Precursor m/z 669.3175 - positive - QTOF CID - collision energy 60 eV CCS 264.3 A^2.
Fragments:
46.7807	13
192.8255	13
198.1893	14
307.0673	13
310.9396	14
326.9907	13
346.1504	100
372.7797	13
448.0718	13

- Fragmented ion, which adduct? [2M+Na]+
- Suggest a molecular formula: C19H21N3O2
